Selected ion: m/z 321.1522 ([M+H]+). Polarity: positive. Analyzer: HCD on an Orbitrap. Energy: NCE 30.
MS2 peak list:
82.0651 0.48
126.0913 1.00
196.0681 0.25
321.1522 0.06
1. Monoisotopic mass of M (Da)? 320.1449
2. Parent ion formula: C16H19F2N4O+
3. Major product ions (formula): 196.0681 C9H8F2N3+; 126.0913 C7H12NO+; 82.0651 C5H8N+
4. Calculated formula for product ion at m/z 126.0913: C7H12NO+
5. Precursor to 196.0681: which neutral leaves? C7H11NO
6. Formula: C16H18F2N4O
7. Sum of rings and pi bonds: 9
8. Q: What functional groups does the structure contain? amide, secondary amine, benzene ring, pyrrolidine, pyrazole, aryl fluoride
9. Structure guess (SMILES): O=C(CCC1CCNC1)Nc1cc(-c2cc(F)cc(F)c2)[nH]n1
10. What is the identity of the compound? N-[5-(3,5-difluorophenyl)-1H-pyrazol-3-yl]-3-(pyrrolidin-3-yl)propanamide
